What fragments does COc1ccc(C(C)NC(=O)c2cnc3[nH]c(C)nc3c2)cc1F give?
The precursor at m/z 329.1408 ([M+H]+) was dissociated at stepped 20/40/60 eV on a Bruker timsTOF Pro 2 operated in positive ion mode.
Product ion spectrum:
93.045[9%]
132.056[39%] C7H6N3+
134.072[30%] C7H8N3+
138.048[3%]
150.067[7%]
153.071[5%] C9H10FO+
159.067[2%]
160.051[3%]
162.067[3%]
177.078[100%]
329.141[91%] C17H18FN4O2+
